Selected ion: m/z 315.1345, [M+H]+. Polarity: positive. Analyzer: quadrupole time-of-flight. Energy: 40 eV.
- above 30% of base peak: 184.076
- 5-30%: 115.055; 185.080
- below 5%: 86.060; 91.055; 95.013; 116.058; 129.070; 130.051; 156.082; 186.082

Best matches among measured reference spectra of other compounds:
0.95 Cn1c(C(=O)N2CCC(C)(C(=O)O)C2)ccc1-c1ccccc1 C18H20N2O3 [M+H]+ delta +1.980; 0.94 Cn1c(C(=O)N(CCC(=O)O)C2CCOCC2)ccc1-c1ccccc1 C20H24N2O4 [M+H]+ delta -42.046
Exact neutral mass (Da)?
314.1267
Formulas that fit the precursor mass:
C17H18N2O4 (+1.8 ppm), C15H15FN6O (-6.1 ppm), C18H19FN2S (+6.1 ppm), C16H21F2O2P (+8.0 ppm); 48 CHNOPSFCl formulas within 10 ppm
Which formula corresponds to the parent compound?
C17H18N2O4
Write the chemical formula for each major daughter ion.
184.076 C12H10NO+, 130.051 C5H8NO3+, 86.060 C4H8NO+
Please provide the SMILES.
Cn1c(C(=O)N2CCOC(C(=O)O)C2)ccc1-c1ccccc1
